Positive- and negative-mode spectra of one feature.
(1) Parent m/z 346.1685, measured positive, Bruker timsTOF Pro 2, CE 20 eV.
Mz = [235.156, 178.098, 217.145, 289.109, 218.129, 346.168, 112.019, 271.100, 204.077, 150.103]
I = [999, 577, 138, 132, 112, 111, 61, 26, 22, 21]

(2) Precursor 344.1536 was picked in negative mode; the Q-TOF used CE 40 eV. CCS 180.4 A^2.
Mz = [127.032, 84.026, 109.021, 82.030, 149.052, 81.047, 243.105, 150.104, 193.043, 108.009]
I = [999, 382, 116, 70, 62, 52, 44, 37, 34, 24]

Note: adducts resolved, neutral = 345.1612 from 346.1685 as [M+H]+, 345.1609 from 344.1536 as [M-H]-.
FORMULA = C17H20FN5O2
FRAGMENTS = from the [M-H]- precursor, 149.052 C8H6FN2-, 127.032 C5H4FN2O-, 109.021 C5H2FN2-, 84.026 C4H3FN-, 82.030 C4H4NO-
SMILES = C1CC1N1C(=O)CCC(NC(=O)c2cc(F)c[nH]2)C1c1ccnn1C
NAME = N-[(2R,3R)-1-cyclopropyl-2-(1-methyl-1H-pyrazol-5-yl)-6-oxopiperidin-3-yl]-4-fluoro-1H-pyrrole-2-carboxamide
